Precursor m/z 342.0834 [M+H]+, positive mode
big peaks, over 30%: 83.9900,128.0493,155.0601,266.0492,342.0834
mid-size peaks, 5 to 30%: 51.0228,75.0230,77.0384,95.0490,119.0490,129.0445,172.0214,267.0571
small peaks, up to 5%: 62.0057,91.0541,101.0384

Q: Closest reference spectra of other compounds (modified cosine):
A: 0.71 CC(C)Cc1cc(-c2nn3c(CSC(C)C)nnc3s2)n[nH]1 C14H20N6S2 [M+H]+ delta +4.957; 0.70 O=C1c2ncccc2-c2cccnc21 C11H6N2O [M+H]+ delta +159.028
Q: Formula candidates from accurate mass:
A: C16H15N5S2 (-2.2 ppm), C18H16ClN3S (+2.3 ppm), C11H15F3N3O4P (+2.6 ppm); 45 CHNOPSFCl formulas within 5 ppm
Q: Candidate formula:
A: C16H15N5S2
Q: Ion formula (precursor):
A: C16H16N5S2+
Q: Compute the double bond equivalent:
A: 12
Q: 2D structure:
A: CC(C)SCc1nnc2sc(-c3cccc4cccnc34)nn12
Q: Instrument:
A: Orbitrap ID-X, MSn scans merged into one pseudo-MS2
Q: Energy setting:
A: stepped or merged NCE 20/40/45/60
